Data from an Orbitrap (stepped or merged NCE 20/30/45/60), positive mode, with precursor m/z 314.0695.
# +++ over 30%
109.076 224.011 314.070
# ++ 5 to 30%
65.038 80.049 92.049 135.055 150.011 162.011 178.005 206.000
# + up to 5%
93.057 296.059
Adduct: [M+H]+
Neutral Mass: 313.0618
Precursor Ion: C16H13ClN3O2+
Fragments: 206.000 C10H5ClNO2+, 178.005 C9H5ClNO+, 162.011 C9H5ClN+, 150.011 C8H5ClN+, 135.055 C7H7N2O+, 109.076 C6H9N2+, 92.049 C6H6N+, 80.049 C5H6N+
Formula: C16H12ClN3O2
Rdbe: 12
Groups: amide; benzene ring; pyridine; aryl chloride
Smiles: O=C(NCc1cccnc1)c1c[nH]c2ccc(Cl)cc2c1=O
